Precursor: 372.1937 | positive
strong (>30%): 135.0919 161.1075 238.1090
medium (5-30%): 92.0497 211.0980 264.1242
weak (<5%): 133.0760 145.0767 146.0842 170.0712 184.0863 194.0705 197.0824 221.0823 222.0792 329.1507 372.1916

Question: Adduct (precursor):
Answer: [M+H]+
Question: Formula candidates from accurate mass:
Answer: C21H21N7 (+1.6 ppm), C16H31ClFNO5 (-2.8 ppm), C14H26N7O3P (+7.9 ppm); 60 CHNOPSFCl formulas within 10 ppm
Question: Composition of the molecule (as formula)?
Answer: C21H21N7
Question: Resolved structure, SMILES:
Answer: Cc1ccnc(N2CCN(c3ncnc4c3cnn4-c3ccccc3)CC2)c1
Question: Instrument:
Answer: Bruker timsTOF Pro 2
Question: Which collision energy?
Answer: 40 eV
Question: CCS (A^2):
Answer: 191.3
